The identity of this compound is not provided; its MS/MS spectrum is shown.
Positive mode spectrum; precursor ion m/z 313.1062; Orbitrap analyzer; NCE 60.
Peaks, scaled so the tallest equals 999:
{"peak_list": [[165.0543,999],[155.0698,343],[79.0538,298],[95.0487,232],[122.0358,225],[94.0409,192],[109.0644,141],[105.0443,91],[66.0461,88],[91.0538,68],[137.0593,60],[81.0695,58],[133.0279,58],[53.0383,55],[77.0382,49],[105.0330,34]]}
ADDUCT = [M+H]+
NEUTRAL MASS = 312.0998
PRECURSOR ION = C18H17O5+
FRAGMENTS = 165.0543 C9H9O3+; 137.0593 C8H9O2+; 122.0358 C7H6O2+; 109.0644 C7H9O+; 95.0487 C6H7O+; 94.0409 C6H6O+; 91.0538 C7H7+; 79.0538 C6H7+
DIAGNOSTIC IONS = 105.0330 = benzoyl; 91.0538 = benzyl/tropylium; 77.0382 = phenyl
FORMULA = C18H16O5
RDBE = 11
GROUPS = lactone; ketone; methoxy; benzene ring
SMILES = COc1ccc(C(=O)CC2OC(=O)c3ccccc32)cc1OC
